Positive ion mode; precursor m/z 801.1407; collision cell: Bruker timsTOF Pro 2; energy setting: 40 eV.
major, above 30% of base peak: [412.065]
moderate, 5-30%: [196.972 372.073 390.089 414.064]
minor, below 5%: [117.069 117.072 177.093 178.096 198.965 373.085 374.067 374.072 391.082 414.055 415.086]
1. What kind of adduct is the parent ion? [2M+Na]+
2. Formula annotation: C19H19NO4S2
3. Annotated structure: O=C(O)CCC(Cc1ccccc1)NS(=O)(=O)c1csc2ccccc12
